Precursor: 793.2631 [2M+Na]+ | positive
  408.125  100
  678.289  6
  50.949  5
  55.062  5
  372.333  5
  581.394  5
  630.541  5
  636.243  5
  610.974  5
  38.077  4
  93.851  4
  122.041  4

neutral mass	385.1373
formula	C19H20FN5OS
instrument	Bruker timsTOF Pro 2
collision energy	40 eV
ccs	268.4
